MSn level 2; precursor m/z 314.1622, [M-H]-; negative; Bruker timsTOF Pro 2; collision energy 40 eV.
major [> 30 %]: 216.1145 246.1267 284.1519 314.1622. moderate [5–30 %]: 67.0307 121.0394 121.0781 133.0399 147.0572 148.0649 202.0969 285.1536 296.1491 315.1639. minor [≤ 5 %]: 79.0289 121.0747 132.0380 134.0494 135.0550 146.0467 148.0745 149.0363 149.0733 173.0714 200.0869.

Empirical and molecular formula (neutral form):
C16H21N5O2
Proposed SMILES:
c1cnn(C2CCN(C(=O)c3c[nH]nc3C3CCOCC3)C2)c1
